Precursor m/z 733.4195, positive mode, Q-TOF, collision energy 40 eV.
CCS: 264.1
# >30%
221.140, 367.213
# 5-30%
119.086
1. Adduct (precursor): [2M+H]+
2. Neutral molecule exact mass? 366.2056
3. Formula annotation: C21H26N4O2
4. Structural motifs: amide, benzene ring, piperazine, pyrazole
5. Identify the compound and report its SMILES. CC(C)(C(=O)N1CCN(C(=O)c2cc(C3CC3)[nH]n2)CC1)c1ccccc1
